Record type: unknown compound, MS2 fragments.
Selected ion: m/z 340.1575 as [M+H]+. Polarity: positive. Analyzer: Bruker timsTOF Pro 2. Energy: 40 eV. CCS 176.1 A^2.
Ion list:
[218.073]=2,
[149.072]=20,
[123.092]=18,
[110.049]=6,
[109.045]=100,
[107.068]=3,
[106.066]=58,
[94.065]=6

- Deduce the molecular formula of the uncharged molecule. C18H18FN5O
- Groups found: urea, benzene ring, pyridine, pyrazole, aryl fluoride
- Connectivity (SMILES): O=C(NCCc1ccccn1)Nc1ccnn1Cc1ccccc1F
- Compound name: 3-{1-[(2-fluorophenyl)methyl]-1H-pyrazol-5-yl}-1-[2-(pyridin-2-yl)ethyl]urea
